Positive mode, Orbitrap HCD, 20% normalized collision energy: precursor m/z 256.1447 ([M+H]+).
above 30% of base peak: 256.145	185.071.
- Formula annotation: C15H17N3O
- Identify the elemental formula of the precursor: C15H18N3O+
- For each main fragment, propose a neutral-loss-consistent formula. 185.071 C11H9N2O+
- Proposed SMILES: O=C(NCc1ccc2ncccc2c1)NCC1CC1
